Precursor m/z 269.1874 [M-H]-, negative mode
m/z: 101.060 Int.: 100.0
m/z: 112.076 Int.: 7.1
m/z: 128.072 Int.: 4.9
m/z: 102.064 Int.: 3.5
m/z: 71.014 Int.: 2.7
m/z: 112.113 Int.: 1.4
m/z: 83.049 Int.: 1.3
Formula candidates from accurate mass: C14H26N2O3 (+1.2 ppm), C7H23FN8O2 (+6.9 ppm), C12H23FN6 (-7.9 ppm), C14H26F4 (-8.8 ppm)
Molecular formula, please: C14H26N2O3
Identify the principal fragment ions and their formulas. 128.072 C6H10NO2-; 112.076 C6H10NO-; 101.060 C5H9O2-
Substructures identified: carboxylic acid; amide; secondary amine; piperidine
Enter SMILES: CCCC(NCC(=O)N1CC(C)CC(C)C1)C(=O)O
Instrument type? Bruker timsTOF Pro 2
CE: 40 eV
CCS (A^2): 181.2
